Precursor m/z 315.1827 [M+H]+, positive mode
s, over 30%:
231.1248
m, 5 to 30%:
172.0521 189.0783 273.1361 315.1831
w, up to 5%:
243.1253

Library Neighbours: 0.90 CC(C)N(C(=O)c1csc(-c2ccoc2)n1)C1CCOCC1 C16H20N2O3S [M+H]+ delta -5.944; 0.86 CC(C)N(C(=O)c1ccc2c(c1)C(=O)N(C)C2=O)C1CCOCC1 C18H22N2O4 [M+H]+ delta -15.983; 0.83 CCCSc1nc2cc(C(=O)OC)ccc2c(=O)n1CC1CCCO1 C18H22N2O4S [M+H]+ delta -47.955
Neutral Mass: 314.1743
Candidate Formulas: C11H28Cl2N6 (+0.6 ppm), C10H22N10S (+1.5 ppm), C9H24ClFN8O (+2.7 ppm), C8H24FN8O2P (+3.3 ppm), C17H22N4O2 (+3.7 ppm); 26 CHNOPSFCl formulas within 10 ppm
Formula: C17H22N4O2
Neutral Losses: C3H6 (propene) to 273.1361
Smiles: CC(C)N(C(=O)c1ncn(-c2ccccc2)n1)C1CCOCC1
Instrument: Bruker timsTOF Pro 2
Collision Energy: 20 eV
